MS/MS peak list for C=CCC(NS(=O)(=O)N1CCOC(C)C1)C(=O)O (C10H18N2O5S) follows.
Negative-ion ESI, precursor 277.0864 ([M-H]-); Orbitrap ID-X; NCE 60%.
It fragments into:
52.019 [2]
63.962 [40]
64.970 [100]
66.034 [31]
68.050 [48]
79.957 [7]
